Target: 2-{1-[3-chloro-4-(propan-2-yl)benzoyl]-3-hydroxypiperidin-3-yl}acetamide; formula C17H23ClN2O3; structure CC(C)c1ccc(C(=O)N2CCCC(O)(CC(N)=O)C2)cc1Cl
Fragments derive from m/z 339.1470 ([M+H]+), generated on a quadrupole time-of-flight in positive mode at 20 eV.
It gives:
82.0654[3] 96.0812[5] 141.1028[30] 181.0424[93] 276.1158[12] 280.1101[2] 304.1109[83] 321.1375[100] 339.1483[80]
CCS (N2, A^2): 182.9
